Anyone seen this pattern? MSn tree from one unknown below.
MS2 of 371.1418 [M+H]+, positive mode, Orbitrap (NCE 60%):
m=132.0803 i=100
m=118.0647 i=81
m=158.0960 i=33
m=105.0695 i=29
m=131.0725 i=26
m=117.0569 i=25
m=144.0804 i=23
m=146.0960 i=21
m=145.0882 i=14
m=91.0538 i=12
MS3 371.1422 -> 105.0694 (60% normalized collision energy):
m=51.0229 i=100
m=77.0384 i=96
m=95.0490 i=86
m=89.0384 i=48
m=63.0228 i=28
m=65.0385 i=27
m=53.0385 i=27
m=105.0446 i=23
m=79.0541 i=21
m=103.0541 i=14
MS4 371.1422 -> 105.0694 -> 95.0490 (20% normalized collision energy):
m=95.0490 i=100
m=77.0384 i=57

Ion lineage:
C20H23N2O3S+ -(C12H14N2O3S)-> C8H9+
- Empirical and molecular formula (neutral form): C20H22N2O3S
- Connectivity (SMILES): Cc1ccc(N2C(=O)N(c3cccc(C)c3C)C3CS(=O)(=O)CC32)cc1
